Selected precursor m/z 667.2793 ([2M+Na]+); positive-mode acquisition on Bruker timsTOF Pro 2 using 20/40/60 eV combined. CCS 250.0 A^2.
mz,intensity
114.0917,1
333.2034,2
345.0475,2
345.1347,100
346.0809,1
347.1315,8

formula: C17H23ClN2O2
rdbe: 7
smiles: N1(C)CC(OC)CC1C(=O)NCC1(c2cccc(Cl)c2)CC1
